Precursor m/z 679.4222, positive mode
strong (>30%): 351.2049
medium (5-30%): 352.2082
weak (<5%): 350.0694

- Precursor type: [2M+Na]+
- Molecular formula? C20H28N2O2
- Precursor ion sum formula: C40H56N4NaO4+
- Interpreted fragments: 351.2049 C20H28N2NaO2+
- MS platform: Bruker timsTOF Pro 2
- Which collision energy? 40 eV
- CCS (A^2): 260.4
